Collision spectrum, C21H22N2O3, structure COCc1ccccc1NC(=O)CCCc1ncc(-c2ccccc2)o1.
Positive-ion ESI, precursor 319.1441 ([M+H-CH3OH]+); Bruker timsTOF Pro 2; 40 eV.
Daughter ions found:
91.0543 6 C7H7+
105.0336 23 C7H5O+
106.0654 25 C7H8N+
118.0654 19 C8H8N+
132.0811 25 C9H10N+
142.0654 16 C10H8N+
148.0767 7 C9H10NO+
160.0769 57 C10H10NO+
172.0769 100 C11H10NO+
186.0921 24 C12H12NO+
206.0977 9
214.0860 21 C13H12NO2+
